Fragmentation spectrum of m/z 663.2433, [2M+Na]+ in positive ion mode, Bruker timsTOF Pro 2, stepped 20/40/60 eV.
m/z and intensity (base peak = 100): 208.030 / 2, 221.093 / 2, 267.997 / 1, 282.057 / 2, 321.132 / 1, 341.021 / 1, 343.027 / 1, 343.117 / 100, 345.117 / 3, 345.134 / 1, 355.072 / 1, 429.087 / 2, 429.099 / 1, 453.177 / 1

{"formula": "C18H16N4O2", "fragments": "343.117 C18H16N4NaO2+"}
